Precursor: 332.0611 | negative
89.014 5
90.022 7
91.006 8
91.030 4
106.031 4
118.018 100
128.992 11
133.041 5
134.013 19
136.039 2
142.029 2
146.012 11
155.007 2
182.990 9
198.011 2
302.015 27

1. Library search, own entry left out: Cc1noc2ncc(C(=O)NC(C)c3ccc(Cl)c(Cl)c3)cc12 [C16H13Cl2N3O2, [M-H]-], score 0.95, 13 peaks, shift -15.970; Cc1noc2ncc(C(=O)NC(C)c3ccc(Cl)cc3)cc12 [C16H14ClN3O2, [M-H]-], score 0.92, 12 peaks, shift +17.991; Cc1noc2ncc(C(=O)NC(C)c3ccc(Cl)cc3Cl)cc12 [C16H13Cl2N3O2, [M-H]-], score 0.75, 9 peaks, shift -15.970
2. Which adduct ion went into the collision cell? [M-H]-
3. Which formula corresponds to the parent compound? C16H13ClFN3O2
4. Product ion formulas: 302.015 C14H6ClFN3O2-, 182.990 C8H3ClFNO-, 128.992 C6H3ClF-
5. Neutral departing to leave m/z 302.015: C2H6
6. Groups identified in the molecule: amide, benzene ring, pyridine, aryl fluoride, aryl chloride
7. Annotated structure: Cc1noc2ncc(C(=O)NC(C)c3ccc(F)c(Cl)c3)cc12
8. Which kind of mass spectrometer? Bruker timsTOF Pro 2
9. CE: 40 eV
10. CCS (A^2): 178.8
